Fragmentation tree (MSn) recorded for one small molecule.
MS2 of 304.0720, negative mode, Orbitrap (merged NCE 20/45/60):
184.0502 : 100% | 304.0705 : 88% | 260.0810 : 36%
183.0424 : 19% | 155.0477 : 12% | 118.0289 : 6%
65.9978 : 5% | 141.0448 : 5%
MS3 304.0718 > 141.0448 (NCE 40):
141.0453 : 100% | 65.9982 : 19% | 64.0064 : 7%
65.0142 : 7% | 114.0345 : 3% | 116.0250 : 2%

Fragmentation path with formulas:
C17H10N3O3- -(C8H5NO3)-> C9H5N2-
{"adduct": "[M-H]-", "formula": "C17H11N3O3", "smiles": "O=C(O)c1cccc(Nc2ncnc3c2oc2ccccc23)c1"}
